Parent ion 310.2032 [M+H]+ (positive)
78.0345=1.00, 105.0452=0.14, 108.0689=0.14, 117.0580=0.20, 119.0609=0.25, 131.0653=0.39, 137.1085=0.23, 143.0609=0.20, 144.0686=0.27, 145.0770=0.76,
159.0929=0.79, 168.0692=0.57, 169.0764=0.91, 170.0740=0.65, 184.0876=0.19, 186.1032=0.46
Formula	C18H23N5
Fragments	169.0764 C11H9N2+; 159.0929 C10H11N2+; 78.0345 C5H4N+
Smiles	Cc1nn(-c2ccccn2)c(C)c1CN1CCCC(C)(C#N)C1
Instrument	Bruker timsTOF Pro 2
Collision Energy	60 eV
Ccs	174.2
